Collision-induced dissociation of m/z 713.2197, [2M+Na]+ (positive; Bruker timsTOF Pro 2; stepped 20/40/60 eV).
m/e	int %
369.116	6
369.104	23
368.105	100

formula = C17H19N3O3S
